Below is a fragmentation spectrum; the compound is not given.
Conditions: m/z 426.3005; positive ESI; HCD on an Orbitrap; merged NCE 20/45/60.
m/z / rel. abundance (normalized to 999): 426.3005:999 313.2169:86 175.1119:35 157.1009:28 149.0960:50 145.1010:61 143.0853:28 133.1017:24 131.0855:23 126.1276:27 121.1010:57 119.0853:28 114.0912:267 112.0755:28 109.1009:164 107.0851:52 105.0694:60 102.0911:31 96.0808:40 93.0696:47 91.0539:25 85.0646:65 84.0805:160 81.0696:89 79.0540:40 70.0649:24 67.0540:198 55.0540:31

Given [M+H]+, one obtains M = 426.3005 - 1.0073 = 425.2932 Da.
Filtering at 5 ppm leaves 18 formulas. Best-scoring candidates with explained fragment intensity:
C27H39NO3 +0.5 ppm, 99%
C20H39N7OS -1.1 ppm, 99%
C24H40FNO4 -2.1 ppm, 95%
Tie-break: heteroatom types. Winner C27H39NO3 (+0.5 ppm, RDBE 9); runner-up C20H39N7OS needs more element kinds.
Interpreting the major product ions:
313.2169 C21H29O2+, loss of C6H11NO
145.1010 C11H13+, loss of C16H27NO3
114.0912 C6H12NO+, loss of C21H28O2
109.1009 C8H13+, loss of C19H27NO3
105.0694 C8H9+, loss of C19H31NO3
85.0646 C5H9O+, loss of C22H31NO2
84.0805 C5H10N+, loss of C22H30O3; tetrahydropyridinium (piperidine type)
81.0696 C6H9+, loss of C21H31NO3
67.0540 C5H7+, loss of C22H33NO3
Structural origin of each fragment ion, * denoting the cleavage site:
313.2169 *C(C)C1(*)CCC2C(=C1C)C(=O)C1C2CC=C2CC(O)CCC21C
114.0912 *OC1CC(C)CNC1*
Classification: Lipids and lipid-like molecules > Steroids and steroid derivatives > Steroidal alkaloids
Final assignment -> Jervine, C27H39NO3, C1(C)=C2C(=O)C3C(CC=C4CC(O)CCC43C)C2CCC12OC1CC(C)CNC1C2C
